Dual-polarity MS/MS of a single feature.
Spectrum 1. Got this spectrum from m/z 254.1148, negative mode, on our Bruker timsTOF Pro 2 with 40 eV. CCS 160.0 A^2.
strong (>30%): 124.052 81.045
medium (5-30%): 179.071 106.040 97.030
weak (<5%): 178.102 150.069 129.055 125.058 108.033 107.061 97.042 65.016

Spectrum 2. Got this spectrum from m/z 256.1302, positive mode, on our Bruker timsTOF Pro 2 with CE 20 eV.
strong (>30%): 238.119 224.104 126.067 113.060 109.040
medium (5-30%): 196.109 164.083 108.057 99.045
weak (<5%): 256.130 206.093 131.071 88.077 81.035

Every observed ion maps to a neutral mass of 255.1221 from 254.1148 as [M-H]-, 255.1229 from 256.1302 as [M+H]+.
FORMULA: C11H17N3O4
FRAGMENTS: from the [M+H]+ precursor, 238.119 C11H16N3O3+, 224.104 C10H14N3O3+, 126.067 C5H8N3O+, 113.060 C6H9O2+, 109.040 C5H5N2O+
SMILES: COCC(C)(CC(=O)O)NC(=O)c1cc(C)[nH]n1
